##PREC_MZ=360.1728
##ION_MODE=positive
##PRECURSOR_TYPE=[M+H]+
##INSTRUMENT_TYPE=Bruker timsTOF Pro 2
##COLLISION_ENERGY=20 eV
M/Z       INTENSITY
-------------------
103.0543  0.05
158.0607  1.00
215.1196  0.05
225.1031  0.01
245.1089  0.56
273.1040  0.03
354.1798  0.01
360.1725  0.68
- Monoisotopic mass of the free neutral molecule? 359.1645
- Precursor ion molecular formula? C19H23FN3O3+
- Assign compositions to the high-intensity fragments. 245.1089 C14H14FN2O+; 215.1196 C10H16FN2O2+; 158.0607 C7H9FNO2+
- Assign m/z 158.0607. C7H9FNO2+
- Which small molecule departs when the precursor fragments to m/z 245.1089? C5H9NO2
- Give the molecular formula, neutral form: C19H22FN3O3
- Unsaturation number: 10
- Which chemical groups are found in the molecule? amide, tertiary amine, benzene ring, morpholine, pyrrolidine
- Inferred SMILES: O=C(C1CC(F)CN1Cc1ncc(-c2ccccc2)o1)N1CCOCC1
